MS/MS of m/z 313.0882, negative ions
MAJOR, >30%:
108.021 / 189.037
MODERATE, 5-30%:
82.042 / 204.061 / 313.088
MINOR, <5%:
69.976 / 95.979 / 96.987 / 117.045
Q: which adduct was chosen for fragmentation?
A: [M-H]-
Q: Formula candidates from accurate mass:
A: C10H16F6O4 (+0.6 ppm), C10H17ClF2N4O3 (-0.8 ppm), C8H13F3N6O4 (+1.4 ppm), C14H14N6OS (+1.6 ppm), C13H24ClFOS2 (+4.3 ppm); 61 CHNOPSFCl formulas within 10 ppm
Q: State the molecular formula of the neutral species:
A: C14H14N6OS
Q: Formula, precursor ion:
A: C14H13N6OS-
Q: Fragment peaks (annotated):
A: 204.061 C10H10N3S-, 108.021 C4H2N3O-, 82.042 C3H4N3-
Q: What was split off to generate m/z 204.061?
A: C4H3N3O
Q: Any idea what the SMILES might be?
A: CSc1cnn(-c2ccccc2)c1NC(=O)Nc1cc[nH]n1
Q: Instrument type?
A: Bruker timsTOF Pro 2
Q: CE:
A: 20/40/60 eV combined
Q: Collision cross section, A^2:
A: 172.0
